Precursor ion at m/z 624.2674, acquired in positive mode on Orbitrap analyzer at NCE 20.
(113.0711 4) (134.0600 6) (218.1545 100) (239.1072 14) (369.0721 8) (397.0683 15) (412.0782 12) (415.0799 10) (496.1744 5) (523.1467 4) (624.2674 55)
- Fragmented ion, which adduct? [M+H]+
- State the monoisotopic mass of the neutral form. 623.2600
- Empirical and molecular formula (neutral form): C32H41N5O4S2
- Annotate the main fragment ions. 523.1467 C26H27N4O4S2+, 412.0782 C20H18N3O3S2+, 369.0721 C19H17N2O2S2+, 218.1545 C14H20NO+, 134.0600 C8H8NO+, 113.0711 C5H9N2O+
- What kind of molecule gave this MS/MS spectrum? Benzenoids > Benzene and substituted derivatives > Toluenes
- Assigned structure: c1(Sc2cnc(NC(=O)c3ccc(CNC(C)C(C)(C)C)cc3)s2)cc(C(=O)N2CCN(C(C)=O)CC2)c(OC)cc1C
